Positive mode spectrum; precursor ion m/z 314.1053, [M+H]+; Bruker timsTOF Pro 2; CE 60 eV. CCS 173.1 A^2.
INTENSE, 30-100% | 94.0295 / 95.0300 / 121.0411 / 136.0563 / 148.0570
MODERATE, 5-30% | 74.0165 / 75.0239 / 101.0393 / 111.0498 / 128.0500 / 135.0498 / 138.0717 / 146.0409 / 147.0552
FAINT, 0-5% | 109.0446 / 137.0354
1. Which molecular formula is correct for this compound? C15H12FN5O2
2. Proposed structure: c1cc(-n2nnc(C(=O)Nc3ncccc3O)c2C)ccc1F
3. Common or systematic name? 1-(4-fluorophenyl)-N-(3-hydroxypyridin-2-yl)-5-methyl-1H-1,2,3-triazole-4-carboxamide
